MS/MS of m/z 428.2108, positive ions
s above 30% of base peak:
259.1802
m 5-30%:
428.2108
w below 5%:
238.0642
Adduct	[M+H]+
Neutral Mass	427.2042
Formula	C22H29N5O2S
Precursor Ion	C22H30N5O2S+
Fragments	259.1802 C16H23N2O+
Smiles	CC(=O)Nc1ccc(SCCCC(=O)N2CCN(CCc3ccccc3)CC2)nn1
Instrument	Orbitrap ID-X
Collision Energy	NCE 20%
